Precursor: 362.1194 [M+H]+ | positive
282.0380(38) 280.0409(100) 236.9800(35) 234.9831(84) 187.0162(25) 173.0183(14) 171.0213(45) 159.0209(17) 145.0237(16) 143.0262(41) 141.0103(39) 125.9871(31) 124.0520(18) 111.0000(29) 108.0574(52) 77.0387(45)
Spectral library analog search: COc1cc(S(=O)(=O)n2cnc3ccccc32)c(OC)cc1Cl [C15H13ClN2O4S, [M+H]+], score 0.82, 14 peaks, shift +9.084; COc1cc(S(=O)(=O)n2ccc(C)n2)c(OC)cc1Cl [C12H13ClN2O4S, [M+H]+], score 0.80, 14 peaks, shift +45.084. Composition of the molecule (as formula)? C16H24ClNO4S. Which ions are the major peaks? 280.0409 C10H15ClNO4S+; 234.9831 C8H8ClO4S+; 77.0387 C6H5+. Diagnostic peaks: 77.0387 = phenyl. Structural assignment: CCN(C1CCCCC1)S(=O)(=O)c1cc(OC)c(Cl)cc1OC. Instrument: Bruker timsTOF Pro 2. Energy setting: stepped 20/40/60 eV. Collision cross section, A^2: 200.2.
